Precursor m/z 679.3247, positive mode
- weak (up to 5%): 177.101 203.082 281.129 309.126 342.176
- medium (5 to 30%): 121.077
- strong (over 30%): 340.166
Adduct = [2M+H]+
Formula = C19H21N3O3
Precursor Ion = C38H43N6O6+
Groups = amide, lactam, benzene ring, pyridine
Smiles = N(C(=O)C1CC(=O)N(C)C1c1cccnc1)c1cccc(OCC)c1
Instrument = Bruker timsTOF Pro 2
Collision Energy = 40 eV
Ccs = 249.2
